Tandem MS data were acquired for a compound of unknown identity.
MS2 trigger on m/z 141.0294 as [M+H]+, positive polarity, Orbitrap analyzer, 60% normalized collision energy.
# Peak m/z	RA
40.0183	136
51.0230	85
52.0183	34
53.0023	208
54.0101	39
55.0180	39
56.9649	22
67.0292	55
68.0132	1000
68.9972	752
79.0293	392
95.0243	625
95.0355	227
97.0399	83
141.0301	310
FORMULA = C5H4N2O3
SMILES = O=C(O)c1c[nH]ncc1=O
NAME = 5-hydroxypyridazine-4-carboxylic acid
